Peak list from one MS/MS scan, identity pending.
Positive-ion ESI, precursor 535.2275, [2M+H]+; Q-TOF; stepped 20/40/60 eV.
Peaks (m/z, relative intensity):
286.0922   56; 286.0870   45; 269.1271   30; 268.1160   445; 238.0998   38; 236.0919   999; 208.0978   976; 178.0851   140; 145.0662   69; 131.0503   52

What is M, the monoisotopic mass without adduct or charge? 267.1107. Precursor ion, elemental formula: C26H35N2O10+. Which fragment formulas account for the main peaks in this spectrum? 268.1160 C13H18NO5+; 236.0919 C12H14NO4+; 208.0978 C11H14NO3+. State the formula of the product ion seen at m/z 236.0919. C12H14NO4+. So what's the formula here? C13H17NO5. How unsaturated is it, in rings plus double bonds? 6. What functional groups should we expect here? carboxylic acid; amide; methoxy; benzene ring. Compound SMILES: COCc1cc(NC(=O)C(C)OC)cc(C(=O)O)c1.
